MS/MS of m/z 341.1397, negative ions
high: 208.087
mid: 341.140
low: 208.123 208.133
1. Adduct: [M-H]-
2. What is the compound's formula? C21H18N4O
3. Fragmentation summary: 208.087 C13H10N3-
4. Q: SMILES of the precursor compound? O=C(NCc1ccccc1)Nc1c(-c2ccccc2)nc2ccccn12
5. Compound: 1-BENZYL-3-{2-PHENYLIMIDAZO[1,2-A]PYRIDIN-3-YL}UREA
6. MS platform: Orbitrap ID-X
7. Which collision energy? NCE 20
